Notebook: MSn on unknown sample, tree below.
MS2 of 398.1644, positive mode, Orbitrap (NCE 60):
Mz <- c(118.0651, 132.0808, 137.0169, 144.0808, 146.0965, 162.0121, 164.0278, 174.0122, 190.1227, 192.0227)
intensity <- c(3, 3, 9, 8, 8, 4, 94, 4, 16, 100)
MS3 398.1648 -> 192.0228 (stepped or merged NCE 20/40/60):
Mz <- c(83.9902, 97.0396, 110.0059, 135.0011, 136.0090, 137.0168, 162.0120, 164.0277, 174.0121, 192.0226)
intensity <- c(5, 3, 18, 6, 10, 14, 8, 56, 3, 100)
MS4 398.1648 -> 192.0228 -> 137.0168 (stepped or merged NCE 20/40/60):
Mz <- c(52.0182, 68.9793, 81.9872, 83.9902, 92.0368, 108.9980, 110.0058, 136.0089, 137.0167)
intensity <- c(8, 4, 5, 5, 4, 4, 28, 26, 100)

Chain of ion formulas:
C20H24N5O2S+ -(C12H18N2O)-> C8H6N3OS+ -(C2HNO)-> C6H5N2S+
adduct: [M+H]+
formula: C20H23N5O2S
smiles: C(Cc1ccccc1N1CCOCC1)NC(=O)c1sc2nccnc2c1NC
